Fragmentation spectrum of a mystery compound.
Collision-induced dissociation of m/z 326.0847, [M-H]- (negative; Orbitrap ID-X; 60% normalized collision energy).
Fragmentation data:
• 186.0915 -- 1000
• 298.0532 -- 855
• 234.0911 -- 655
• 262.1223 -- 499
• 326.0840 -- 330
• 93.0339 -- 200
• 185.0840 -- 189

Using [M-H]-, the arithmetic 326.0847 + 1.0073 gives 327.0920 Da for M.
5 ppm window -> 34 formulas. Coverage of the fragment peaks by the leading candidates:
C8H15F2N7O3S -1.6 ppm, 100%
C18H17NO3S -2.9 ppm, 100%
C9H19FN5O3PS -3.2 ppm, 100%
C10H19ClFN5O2S -3.7 ppm, 100%
C18H14FNO4 +3.9 ppm, 60%
Parsimony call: C18H17NO3S (-2.9 ppm, RDBE 11) beats C8H15F2N7O3S, which covers the fragments equally but needs more heteroatom kinds.
So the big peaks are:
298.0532 C16H12NO3S-, loss of ethylene (C2H4)
186.0915 C12H12NO-, loss of C6H4O2S
185.0840 C12H11NO-, loss of C6H5O2S
Solution: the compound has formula C18H17NO3S and SMILES c12ccc(NS(=O)(=O)c3ccccc3)cc1c1c(o2)CCCC1.
